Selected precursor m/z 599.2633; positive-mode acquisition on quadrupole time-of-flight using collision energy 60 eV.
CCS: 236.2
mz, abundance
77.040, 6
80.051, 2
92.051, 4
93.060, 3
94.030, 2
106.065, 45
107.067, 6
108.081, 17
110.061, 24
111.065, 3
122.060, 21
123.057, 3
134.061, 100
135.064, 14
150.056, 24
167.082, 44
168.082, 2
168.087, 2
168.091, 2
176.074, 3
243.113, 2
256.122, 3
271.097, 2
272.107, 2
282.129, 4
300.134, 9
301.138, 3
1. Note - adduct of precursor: [2M+H]+
2. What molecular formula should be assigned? C16H17N3O3
3. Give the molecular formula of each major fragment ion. 150.056 C8H8NO2+, 134.061 C8H8NO+, 110.061 C6H8NO+, 108.081 C7H10N+, 106.065 C7H8N+
4. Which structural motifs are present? amide; benzene ring
5. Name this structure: N-[3-(carbamoylmethoxy)phenyl]-2-cyclopropyl-1H-pyrrole-3-carboxamide
6. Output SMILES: NC(=O)COc1cccc(NC(=O)c2cc[nH]c2C2CC2)c1
